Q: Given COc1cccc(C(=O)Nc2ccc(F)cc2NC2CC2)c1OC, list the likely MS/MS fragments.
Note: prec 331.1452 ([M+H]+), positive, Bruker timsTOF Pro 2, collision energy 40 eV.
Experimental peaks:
77.039: 5 / 121.029: 6 C7H5O2+ / 122.037: 32 C7H6O2+ / 150.031: 13 C8H6O3+ / 165.055: 100 C9H9O3+
CCS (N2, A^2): 176.4
